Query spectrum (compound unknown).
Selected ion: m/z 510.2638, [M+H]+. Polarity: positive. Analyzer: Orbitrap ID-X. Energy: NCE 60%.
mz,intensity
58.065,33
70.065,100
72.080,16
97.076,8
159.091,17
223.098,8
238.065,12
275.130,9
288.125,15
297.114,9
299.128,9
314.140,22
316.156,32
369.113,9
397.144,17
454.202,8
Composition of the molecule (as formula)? C26H35N7O2S. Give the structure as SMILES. Cc1cnc(Nc2ccc(N3CCN(C)CC3)cc2)nc1Nc1cccc(S(=O)(=O)NC(C)(C)C)c1.
